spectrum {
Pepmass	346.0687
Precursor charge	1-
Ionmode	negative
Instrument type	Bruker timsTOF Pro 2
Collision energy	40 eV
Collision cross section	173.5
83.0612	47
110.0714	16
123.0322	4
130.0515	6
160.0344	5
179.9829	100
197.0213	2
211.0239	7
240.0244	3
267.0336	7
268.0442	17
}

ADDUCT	[M-H]-
FORMULA	C13H13ClF3N5O
SMILES	CC(C)n1ncnc1CNC(=O)c1ncc(C(F)(F)F)cc1Cl
